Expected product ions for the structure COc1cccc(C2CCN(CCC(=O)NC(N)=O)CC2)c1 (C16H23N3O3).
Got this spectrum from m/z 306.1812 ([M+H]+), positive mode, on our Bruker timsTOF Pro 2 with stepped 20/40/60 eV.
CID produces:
- 70.066 / 0.08 <C4H8N+>
- 90.047 / 0.03 <C7H6+>
- 91.055 / 0.06 <C7H7+>
- 103.055 / 0.03 <C8H7+>
- 105.071 / 0.04 <C8H9+>
- 118.042 / 0.05
- 121.065 / 0.08 <C8H9O+>
- 131.049 / 0.03 <C9H7O+>
- 133.065 / 0.16 <C9H9O+>
- 146.073 / 0.05
- 161.096 / 0.10 <C11H13O+>
- 192.139 / 0.08 <C12H18NO+>
- 204.139 / 1.00 <C13H18NO+>
- 263.176 / 0.26 <C15H23N2O2+>
- 289.155 / 0.72 <C16H21N2O3+>
- 306.182 / 0.13 <C16H24N3O3+>
